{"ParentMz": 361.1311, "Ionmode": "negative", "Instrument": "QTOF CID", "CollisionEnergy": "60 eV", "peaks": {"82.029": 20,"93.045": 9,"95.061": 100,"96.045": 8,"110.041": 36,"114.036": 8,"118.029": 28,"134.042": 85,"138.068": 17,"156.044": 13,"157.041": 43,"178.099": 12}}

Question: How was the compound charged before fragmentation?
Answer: [M+HCOO]-
Question: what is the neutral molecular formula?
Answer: C16H17FN4O2
Question: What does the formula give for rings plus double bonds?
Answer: 10
Question: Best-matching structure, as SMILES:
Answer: Cc1nn(C)cc1C(=O)NC1CC(=O)N(c2ccccc2F)C1
Question: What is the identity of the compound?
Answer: N-[1-(2-fluorophenyl)-5-oxopyrrolidin-3-yl]-1,3-dimethyl-1H-pyrazole-4-carboxamide
